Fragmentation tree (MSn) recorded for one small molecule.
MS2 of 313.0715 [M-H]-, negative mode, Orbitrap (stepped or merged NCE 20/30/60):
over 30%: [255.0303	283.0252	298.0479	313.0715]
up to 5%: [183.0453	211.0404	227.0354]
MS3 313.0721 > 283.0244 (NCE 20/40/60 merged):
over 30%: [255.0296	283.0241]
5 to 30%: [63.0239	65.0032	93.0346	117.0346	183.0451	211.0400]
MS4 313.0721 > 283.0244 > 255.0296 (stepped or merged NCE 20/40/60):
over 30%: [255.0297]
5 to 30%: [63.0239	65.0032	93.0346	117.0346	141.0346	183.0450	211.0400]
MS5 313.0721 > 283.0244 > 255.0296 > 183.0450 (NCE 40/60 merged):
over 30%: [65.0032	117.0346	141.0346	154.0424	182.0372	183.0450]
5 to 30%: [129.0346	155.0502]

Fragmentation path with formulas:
C17H13O6- -(C2H6)-> C15H7O6- -(CO)-> C14H7O5-
{"formula": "C17H14O6", "name": "Kumatakenin", "smiles": "COc1cc(O)c2c(=O)c(OC)c(-c3ccc(O)cc3)oc2c1", "reported_from": "Glycyrrhiza glabra, Chiliadenus iphionoides, Glycyrrhiza aspera and 41 more"}
